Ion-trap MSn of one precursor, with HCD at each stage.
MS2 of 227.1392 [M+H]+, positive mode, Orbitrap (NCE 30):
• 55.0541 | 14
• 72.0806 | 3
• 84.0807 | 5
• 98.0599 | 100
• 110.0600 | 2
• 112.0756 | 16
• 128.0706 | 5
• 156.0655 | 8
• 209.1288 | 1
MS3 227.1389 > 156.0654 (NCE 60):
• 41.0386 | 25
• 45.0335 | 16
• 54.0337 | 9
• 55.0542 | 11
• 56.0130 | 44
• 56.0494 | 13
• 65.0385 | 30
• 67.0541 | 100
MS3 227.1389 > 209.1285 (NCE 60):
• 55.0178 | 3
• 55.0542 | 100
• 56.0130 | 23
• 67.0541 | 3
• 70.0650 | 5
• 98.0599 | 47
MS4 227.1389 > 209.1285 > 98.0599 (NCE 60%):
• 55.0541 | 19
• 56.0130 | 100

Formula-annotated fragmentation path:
C11H19N2O3+ -(C4H9N)-> C7H10NO3+
C11H19N2O3+ -(H2O)-> C11H17N2O2+ -(C6H9NO)-> C5H8NO+
Formula	C11H18N2O3
Smiles	N1(C(=O)N2CCC(C(=O)O)CC2)CCCC1
Name	1-(pyrrolidine-1-carbonyl)piperidine-4-carboxylic acid
